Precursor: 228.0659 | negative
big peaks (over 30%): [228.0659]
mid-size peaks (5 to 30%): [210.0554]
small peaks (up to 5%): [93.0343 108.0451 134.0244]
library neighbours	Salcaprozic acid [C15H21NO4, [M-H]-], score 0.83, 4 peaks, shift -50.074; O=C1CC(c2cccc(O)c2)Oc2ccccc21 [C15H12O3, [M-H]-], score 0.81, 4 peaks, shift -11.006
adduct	[M-H]-
formula	C13H11NO3
precursor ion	C13H10NO3-
fragments	210.0554 C13H8NO2-
groups	amide, phenol, benzene ring
smiles	O=C(Nc1ccc(O)cc1)c1ccccc1O
name	osalmid
instrument	Orbitrap ID-X
collision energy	20% (normalized)
